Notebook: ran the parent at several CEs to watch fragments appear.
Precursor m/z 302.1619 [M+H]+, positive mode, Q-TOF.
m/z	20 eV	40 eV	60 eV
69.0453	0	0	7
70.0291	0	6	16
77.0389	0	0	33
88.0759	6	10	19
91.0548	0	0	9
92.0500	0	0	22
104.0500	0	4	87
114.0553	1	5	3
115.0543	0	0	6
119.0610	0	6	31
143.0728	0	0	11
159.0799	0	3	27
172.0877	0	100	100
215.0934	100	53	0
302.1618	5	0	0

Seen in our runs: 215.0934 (C11H11N4O+) tops the low-energy scan, 172.0877 (C10H10N3+) tops the high-energy scan.
- Which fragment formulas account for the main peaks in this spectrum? 215.0934 C11H11N4O+; 172.0877 C10H10N3+; 88.0759 C4H10NO+; 77.0389 C6H5+; 70.0291 C3H4NO+
- Elemental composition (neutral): C15H19N5O2
- Candidate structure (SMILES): O=C(NCCc1nc(-c2ccccc2)n[nH]1)N1CCOCC1
